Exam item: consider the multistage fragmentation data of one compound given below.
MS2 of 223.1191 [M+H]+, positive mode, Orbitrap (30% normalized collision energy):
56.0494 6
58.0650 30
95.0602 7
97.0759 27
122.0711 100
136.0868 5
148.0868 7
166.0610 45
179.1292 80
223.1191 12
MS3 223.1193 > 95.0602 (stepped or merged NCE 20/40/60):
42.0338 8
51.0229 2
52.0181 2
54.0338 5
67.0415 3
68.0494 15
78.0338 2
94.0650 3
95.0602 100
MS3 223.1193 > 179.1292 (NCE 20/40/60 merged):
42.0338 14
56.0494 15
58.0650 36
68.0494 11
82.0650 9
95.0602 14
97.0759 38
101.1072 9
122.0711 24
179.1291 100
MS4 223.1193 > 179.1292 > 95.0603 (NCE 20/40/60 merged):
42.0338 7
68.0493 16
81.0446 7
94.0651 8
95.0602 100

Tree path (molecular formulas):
C10H15N4O2+ -(CO2)-> C9H15N4+
- MolecularFormula: C10H14N4O2
- Structure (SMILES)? CN1CCN(c2cnc(C(=O)O)cn2)CC1
